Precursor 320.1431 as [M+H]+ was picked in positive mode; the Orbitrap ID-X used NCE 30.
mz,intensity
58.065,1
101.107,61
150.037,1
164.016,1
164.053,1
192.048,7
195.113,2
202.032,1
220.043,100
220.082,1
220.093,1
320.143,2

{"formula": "C16H21N3O2S", "fragments": "220.043 C11H10NO2S+, 192.048 C10H10NOS+, 101.107 C5H13N2+", "rdbe": "8", "smiles": "CN1CCN(C(=O)CC2CSc3ccccc3NC2=O)CC1", "name": "3-[2-(4-methyl-1-piperazinyl)-2-oxoethyl]-2,3-dihydro-1,5-benzothiazepin-4(5H)-one"}
